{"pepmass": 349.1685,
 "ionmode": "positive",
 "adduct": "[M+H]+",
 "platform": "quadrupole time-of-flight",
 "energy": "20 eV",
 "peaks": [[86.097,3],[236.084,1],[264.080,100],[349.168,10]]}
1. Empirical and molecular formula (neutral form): C19H25ClN2O2
2. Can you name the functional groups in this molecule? amide, benzene ring, piperidine, aryl chloride
3. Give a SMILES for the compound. O=C(Cc1c(Cl)cccc1C(=O)N1CCCCC1)N1CCCCC1
